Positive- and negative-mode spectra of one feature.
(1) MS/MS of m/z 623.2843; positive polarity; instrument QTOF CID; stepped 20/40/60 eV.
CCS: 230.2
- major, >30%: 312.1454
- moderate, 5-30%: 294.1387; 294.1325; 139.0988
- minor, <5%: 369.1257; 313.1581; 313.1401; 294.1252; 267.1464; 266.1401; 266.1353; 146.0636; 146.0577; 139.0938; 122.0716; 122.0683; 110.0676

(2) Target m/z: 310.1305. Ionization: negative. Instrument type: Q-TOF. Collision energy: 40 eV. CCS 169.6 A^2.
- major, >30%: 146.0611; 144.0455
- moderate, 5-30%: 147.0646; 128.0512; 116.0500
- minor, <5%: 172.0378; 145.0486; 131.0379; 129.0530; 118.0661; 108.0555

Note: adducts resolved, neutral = 311.1385 from 623.2843 as [2M+H]+, 311.1378 from 310.1305 as [M-H]-.
- Empirical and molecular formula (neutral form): C16H17N5O2
- For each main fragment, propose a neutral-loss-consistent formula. from the [M-H]- precursor, 146.0611 C9H8NO-; 144.0455 C9H6NO-; 128.0512 C9H6N-; 118.0661 C8H8N-; 116.0500 C8H6N-
- Annotation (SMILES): c1cccc2c1NC(=O)CC2C(=O)NCc1nnc2n1CCC2
